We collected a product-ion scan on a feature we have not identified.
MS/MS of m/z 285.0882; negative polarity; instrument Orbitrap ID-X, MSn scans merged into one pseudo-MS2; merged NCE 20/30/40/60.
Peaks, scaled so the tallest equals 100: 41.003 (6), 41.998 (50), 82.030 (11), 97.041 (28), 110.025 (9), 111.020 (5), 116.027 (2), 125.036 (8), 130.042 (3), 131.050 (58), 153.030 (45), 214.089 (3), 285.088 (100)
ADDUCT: [M-H]-
NEUTRAL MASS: 286.0954
FRAGMENTS: 153.030 C6H5N2O3-; 131.050 C9H7O-; 125.036 C5H5N2O2-; 110.025 C5H4NO2-; 97.041 C4H5N2O-; 82.030 C4H4NO-; 41.998 CNO-; 41.003 C2HO-
DIAGNOSTIC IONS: 41.998 = cyanate
FORMULA: C15H14N2O4
RDBE: 10
SMILES: Cc1ccc2oc(C(=O)NC3CCC(=O)NC3=O)cc2c1
